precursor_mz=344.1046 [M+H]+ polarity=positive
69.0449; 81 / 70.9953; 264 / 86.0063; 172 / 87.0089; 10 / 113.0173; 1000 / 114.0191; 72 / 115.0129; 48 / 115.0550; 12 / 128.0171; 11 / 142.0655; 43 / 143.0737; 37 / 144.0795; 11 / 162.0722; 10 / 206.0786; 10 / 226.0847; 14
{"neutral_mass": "343.0966", "candidate_formulas": "C10H20ClFN5O3P (-0.9 ppm), C15H16F3N3OS (+2.1 ppm), C9H21N5O5S2 (-3.2 ppm), C10H17N9OS2 (-7.1 ppm); 82 CHNOPSFCl formulas within 10 ppm", "formula": "C15H16F3N3OS", "precursor_ion": "C15H17F3N3OS+", "fragments": "113.0173 C4H5N2S+, 86.0063 C3H4NS+", "smiles": "n1c(CNc2ccccc2CCC(F)(F)F)csc1NC(C)=O", "name": "N-[4-({[2-(3,3,3-trifluoropropyl)phenyl]amino}methyl)-1,3-thiazol-2-yl]acetamide", "instrument": "Bruker timsTOF Pro 2", "collision_energy": "60 eV", "ccs": "169.8"}
